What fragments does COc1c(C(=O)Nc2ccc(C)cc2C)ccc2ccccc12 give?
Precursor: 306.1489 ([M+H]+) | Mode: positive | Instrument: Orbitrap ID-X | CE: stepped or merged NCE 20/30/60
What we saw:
+++, 30-100% | 185.0595 [C12H9O2+]
++, 5-30% | 306.1497 [C20H20NO2+]; 129.0697 [C10H9+]; 157.0646 [C11H9O+]; 170.0362 [C11H6O2+]; 121.0884 [C8H11N+]
+, 0-5% | 128.0619 [C10H8+]; 145.0647 [C10H9O+]; 142.0413 [C10H6O+]
